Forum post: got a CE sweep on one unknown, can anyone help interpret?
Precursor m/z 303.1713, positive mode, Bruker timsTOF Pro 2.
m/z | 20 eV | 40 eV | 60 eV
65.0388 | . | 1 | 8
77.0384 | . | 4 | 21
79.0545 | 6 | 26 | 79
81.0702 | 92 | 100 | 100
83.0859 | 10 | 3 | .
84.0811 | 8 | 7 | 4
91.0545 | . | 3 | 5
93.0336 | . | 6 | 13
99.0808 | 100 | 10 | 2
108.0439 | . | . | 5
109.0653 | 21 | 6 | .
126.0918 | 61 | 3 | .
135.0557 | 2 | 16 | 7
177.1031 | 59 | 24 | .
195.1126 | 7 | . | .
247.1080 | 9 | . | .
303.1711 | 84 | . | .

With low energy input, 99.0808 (C6H11O+) is the prominent product ion; with high energy input, 81.0702 (C6H9+) is.
Adduct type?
[M+H]+
Top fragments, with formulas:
177.1031 C10H13N2O+, 135.0557 C7H7N2O+, 109.0653 C7H9O+, 99.0808 C6H11O+, 93.0336 C6H5O+, 83.0859 C6H11+, 81.0702 C6H9+, 79.0545 C6H7+
Predicted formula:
C17H22N2O3
Give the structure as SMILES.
CCCOc1cccc(-c2noc(C3CCC(C)(C)O3)n2)c1
